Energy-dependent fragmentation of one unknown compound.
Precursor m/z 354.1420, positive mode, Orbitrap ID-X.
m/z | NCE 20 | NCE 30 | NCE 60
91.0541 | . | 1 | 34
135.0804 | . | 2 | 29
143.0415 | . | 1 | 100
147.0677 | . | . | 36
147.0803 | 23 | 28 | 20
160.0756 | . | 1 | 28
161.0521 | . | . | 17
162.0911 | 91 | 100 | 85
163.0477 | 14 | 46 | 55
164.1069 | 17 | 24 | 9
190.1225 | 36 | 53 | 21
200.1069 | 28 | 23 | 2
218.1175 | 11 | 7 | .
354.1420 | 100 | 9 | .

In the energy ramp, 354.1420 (C17H19F3N3O2+) starts as the base peak and 143.0415 (C6H5F2N2+) ends as it.
- How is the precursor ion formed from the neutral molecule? [M+H]+
- Major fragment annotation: 218.1175 C13H16NO2+, 200.1069 C13H14NO+, 190.1225 C12H16NO+, 164.1069 C10H14NO+, 163.0477 C6H6F3N2+, 162.0911 C10H12NO+, 160.0756 C10H10NO+, 147.0803 C10H11O+
- Identify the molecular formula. C17H18F3N3O2
- SMILES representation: COc1cccc2c1CN(C(=O)C(C)n1ccc(C(F)(F)F)n1)CC2
